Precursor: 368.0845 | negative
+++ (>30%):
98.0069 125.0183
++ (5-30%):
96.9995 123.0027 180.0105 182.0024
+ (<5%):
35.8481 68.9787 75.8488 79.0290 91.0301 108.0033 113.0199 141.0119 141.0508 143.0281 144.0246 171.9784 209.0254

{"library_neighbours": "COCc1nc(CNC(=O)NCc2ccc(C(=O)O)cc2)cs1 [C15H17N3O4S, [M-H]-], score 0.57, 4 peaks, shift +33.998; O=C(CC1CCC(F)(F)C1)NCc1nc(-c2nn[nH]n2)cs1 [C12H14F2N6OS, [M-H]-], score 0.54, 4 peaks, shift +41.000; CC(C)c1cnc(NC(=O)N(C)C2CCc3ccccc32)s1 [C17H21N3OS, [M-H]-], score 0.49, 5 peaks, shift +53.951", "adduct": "[M-H]-", "formula": "C16H20ClN3O3S", "name": "N-(4-chloro-2-methoxy-5-methylphenyl)-2-{[5-(hydroxymethyl)-1-methyl-1H-imidazol-2-yl]sulfanyl}propanamide", "smiles": "COc1cc(Cl)c(C)cc1NC(=O)C(C)Sc1ncc(CO)n1C", "instrument": "Bruker timsTOF Pro 2", "collision_energy": "60 eV", "ccs": "194.9"}
